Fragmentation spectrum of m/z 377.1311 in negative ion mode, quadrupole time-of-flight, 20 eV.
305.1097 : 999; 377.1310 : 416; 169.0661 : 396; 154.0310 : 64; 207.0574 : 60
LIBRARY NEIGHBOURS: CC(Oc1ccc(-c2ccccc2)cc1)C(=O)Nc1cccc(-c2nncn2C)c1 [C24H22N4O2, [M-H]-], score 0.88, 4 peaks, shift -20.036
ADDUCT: [M-H]-
FORMULA: C22H19FN2O3
SMILES: CC(Oc1ccc(-c2ccccc2)cc1)C(=O)Nc1ccc(F)c(C(N)=O)c1
NAME: 5-(2-{[1,1'-biphenyl]-4-yloxy}propanamido)-2-fluorobenzamide
